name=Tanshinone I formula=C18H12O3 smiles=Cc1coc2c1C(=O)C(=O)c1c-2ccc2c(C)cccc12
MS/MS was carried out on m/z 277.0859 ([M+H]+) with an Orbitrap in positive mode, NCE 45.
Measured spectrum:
249.092  999 = C17H13O2+, 234.068  203 = C16H10O2+, 231.081  123 = C17H11O+, 221.097  232 = C16H13O+, 206.073  65 = C15H10O+, 203.086  185 = C16H11+, 202.078  72 = C16H10+, 193.102  785 = C15H13+, 178.078  879 = C14H10+, 169.065  137 = C12H9O+, 43.018  58
